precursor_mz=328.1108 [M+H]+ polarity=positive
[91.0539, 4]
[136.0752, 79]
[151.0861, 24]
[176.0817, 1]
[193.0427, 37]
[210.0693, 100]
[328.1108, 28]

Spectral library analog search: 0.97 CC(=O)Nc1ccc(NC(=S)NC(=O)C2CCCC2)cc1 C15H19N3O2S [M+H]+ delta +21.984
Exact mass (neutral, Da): 327.1041
What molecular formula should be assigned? C17H17N3O2S
Mass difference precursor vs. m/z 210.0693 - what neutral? C8H6O
Notable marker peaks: 91.0539 = benzyl/tropylium
Which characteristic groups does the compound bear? amide; aniline nitrogen; benzene ring
Give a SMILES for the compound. CC(=O)Nc1cccc(NC(=S)NC(=O)Cc2ccccc2)c1
Instrument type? Orbitrap ID-X
Energy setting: NCE 15%
